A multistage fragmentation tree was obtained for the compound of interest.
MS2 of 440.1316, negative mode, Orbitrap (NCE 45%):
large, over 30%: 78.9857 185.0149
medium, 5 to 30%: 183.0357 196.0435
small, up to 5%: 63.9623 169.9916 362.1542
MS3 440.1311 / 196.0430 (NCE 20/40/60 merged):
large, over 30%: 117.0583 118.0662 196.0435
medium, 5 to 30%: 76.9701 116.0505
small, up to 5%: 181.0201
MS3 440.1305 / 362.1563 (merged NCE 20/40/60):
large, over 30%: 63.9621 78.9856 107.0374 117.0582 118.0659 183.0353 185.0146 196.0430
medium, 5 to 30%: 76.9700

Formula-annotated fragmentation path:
C19H26N3O5S2-, minus C10H16N2O3S gives C9H10NO2S-
C19H26N3O5S2-, minus CH2O2S gives C18H24N3O3S-
Q: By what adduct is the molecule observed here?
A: [M-H]-
Q: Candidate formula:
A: C19H27N3O5S2
Q: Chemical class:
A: Benzenoids > Benzene and substituted derivatives > Sulfanilides
Q: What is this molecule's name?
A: Dofetilide
Q: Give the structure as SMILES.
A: CN(CCOc1ccc(NS(C)(=O)=O)cc1)CCc1ccc(NS(C)(=O)=O)cc1
